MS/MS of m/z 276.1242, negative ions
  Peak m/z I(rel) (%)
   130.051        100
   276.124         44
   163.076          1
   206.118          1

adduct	[M-H]-
neutral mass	277.1314
formula	C15H19NO4
smiles	CC(CC(=O)N1CCOC(C(=O)O)C1)c1ccccc1
instrument	Bruker timsTOF Pro 2
collision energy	20/40/60 eV combined
ccs	165.8
